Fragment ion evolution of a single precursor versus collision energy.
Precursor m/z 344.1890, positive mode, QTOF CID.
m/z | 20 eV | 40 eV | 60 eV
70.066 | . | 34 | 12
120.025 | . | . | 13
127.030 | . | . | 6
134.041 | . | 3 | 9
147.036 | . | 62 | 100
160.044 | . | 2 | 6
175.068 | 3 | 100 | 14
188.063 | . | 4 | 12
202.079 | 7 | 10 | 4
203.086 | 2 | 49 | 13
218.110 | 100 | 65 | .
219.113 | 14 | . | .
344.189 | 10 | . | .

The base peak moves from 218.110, C12H13FN3+, at the lowest energy to 147.036, C8H4FN2+, at the highest.
- Anyone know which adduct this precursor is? [M+H]+
- Annotate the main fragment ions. 218.110 C12H13FN3+; 188.063 C10H7FN3+; 175.068 C10H8FN2+; 147.036 C8H4FN2+; 120.025 C7H3FN+; 70.066 C4H8N+
- what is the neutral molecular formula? C18H22FN5O
- Assigned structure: N1(c2ccc(C#N)cc2F)CCN(Cc2noc(CC(C)C)n2)CC1
